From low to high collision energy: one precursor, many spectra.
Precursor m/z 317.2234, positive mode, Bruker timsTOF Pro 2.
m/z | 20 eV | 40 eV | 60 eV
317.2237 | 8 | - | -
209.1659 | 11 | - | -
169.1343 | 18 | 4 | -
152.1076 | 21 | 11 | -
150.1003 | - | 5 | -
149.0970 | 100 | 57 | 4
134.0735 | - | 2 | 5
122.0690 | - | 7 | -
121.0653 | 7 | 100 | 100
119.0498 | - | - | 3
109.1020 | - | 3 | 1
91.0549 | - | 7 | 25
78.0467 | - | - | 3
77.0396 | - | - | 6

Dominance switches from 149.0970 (C10H13O+) to 121.0653 (C8H9O+) across the collision energy range.
{"adduct": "[M+H]+", "fragments": "209.1659 C12H21N2O+; 169.1343 C9H17N2O+; 152.1076 C9H14NO+; 149.0970 C10H13O+; 121.0653 C8H9O+; 91.0549 C7H7+", "formula": "C19H28N2O2", "name": "N-[1-(4-methoxyphenyl)propyl]-7-azaspiro[3.5]nonane-7-carboxamide", "smiles": "C1CN(C(=O)NC(CC)c2ccc(OC)cc2)CCC12CCC2"}
